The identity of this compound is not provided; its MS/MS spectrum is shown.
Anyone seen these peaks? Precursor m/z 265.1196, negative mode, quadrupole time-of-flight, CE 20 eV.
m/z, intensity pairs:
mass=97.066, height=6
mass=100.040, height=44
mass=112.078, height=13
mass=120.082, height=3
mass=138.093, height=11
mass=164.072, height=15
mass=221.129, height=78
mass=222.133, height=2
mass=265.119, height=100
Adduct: [M-H]-
Fragments: 221.129 C12H17N2O2-; 164.072 C9H10NO2-; 138.093 C8H12NO-; 112.078 C6H10NO-; 100.040 C4H6NO2-; 97.066 C6H9O-
Neutral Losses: CO2 (carbon dioxide) to 221.129
Formula: C13H18N2O4
Rdbe: 6
Groups: carboxylic acid, amide
Smiles: Cc1noc(C)c1CC(C)C(=O)NC1(C(=O)O)CC1
